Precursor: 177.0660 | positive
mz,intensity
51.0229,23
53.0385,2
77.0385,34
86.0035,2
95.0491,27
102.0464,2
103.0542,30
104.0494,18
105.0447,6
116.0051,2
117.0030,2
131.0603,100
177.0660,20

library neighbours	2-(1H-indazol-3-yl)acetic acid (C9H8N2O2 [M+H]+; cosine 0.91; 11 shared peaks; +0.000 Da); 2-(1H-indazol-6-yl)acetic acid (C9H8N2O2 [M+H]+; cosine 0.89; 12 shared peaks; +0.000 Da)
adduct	[M+H]+
formula	C9H8N2O2
precursor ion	C9H9N2O2+
neutral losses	CH2O2 (formic acid (or H2O + CO)) to 131.0603
groups	carboxylic acid; benzene ring; pyrazole
smiles	O=C(O)Cn1ncc2ccccc21
instrument	Orbitrap ID-X, MSn scans merged into one pseudo-MS2
collision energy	NCE 20/30/40/60 merged
